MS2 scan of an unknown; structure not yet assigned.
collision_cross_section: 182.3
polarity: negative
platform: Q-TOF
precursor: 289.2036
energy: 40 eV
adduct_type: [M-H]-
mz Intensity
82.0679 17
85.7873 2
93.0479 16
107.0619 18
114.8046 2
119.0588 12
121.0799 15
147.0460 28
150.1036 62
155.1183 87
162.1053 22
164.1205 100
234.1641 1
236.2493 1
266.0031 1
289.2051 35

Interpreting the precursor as [M-H]- gives M = 289.2036 + 1.0073, i.e. 290.2109 Da.
7 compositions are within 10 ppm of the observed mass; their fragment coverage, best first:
C16H26N4O +0.7 ppm, 87%
C15H31ClN2O -5.6 ppm, 74%
C9H23FN10 +6.1 ppm, 74%
Under C16H26N4O, m/z 147.0460 reads as C7H5N3O-; under C9H23FN10 it has no valid formula.
Most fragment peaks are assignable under C16H26N4O, so it is kept (+0.7 ppm, RDBE 6).
Product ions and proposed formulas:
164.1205 C9H14N3-, loss of C7H11NO
162.1053 C9H12N3-, loss of C7H13NO
155.1183 C8H15N2O-, loss of C8H10N2
150.1036 C8H12N3-, loss of C8H13NO
147.0460 C7H5N3O-, loss of C9H20N
The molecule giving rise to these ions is N1(CC(=O)NC2CCCCC2)CCCCC1c1ncc[nH]1 (C16H26N4O).
